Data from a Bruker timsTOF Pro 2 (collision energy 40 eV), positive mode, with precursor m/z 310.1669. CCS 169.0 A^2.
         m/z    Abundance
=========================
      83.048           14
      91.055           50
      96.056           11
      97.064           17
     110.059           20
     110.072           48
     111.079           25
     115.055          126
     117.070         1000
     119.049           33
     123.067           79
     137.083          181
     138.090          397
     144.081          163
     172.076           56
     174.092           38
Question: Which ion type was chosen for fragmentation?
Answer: [M+H]+
Question: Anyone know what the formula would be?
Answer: C17H19N5O
Question: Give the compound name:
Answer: 4-({3-methyl-5H,6H,7H,8H-[1,2,4]triazolo[4,3-a]pyrazin-7-yl}methyl)-2-(4-methylphenyl)-1,3-oxazole
Question: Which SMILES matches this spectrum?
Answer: Cc1ccc(-c2nc(CN3CCn4c(C)nnc4C3)co2)cc1
